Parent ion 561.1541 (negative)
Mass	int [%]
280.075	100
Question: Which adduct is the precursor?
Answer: [2M-H]-
Question: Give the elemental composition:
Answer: C14H16ClNO3
Question: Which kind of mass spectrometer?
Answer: Bruker timsTOF Pro 2
Question: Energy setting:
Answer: stepped 20/40/60 eV
